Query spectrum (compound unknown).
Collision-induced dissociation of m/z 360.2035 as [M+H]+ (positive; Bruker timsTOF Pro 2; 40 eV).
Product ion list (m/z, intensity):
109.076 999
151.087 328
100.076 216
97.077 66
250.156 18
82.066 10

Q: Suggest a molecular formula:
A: C18H25N5O3
Q: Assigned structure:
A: Cc1c(CCC(=O)N2CCOC(C)C2c2nc(C3CC3)no2)cnn1C
